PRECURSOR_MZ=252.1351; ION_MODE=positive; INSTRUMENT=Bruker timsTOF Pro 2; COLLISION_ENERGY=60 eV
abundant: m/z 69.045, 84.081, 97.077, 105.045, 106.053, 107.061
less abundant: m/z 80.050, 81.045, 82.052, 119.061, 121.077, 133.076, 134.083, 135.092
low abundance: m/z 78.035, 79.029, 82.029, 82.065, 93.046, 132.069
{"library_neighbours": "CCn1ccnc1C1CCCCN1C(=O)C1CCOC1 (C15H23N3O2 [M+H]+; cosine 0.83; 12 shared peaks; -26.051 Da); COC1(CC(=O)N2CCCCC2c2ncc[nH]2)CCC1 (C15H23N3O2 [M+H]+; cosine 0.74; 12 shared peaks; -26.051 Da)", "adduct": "[M+H]+", "neutral_mass": "251.1270", "formula": "C12H17N3O3", "smiles": "CCN1C(=O)CC(C(=O)O)C1c1nccn1CC"}
